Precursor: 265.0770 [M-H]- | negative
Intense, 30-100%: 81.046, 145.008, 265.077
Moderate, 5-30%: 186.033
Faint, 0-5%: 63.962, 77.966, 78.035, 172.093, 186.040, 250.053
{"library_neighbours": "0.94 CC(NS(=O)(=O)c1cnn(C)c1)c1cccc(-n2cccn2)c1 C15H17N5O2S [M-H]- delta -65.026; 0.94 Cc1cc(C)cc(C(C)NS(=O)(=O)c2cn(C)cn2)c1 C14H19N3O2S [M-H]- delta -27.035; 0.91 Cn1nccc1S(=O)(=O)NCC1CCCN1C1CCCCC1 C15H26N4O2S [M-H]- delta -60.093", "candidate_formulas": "C11H20ClO3P (+1.6 ppm), C11H14N4O2S (+2.0 ppm), C9H16FN2O4P (+4.2 ppm), C6H15ClN8S (+5.2 ppm), C18H15Cl (-7.3 ppm); 23 CHNOPSFCl formulas within 10 ppm", "formula": "C11H14N4O2S", "groups": "sulfonamide; pyridine; pyrazole", "smiles": "CC(NS(=O)(=O)c1cnn(C)c1)c1cccnc1", "instrument": "Bruker timsTOF Pro 2", "collision_energy": "stepped 20/40/60 eV", "ccs": "158.6"}
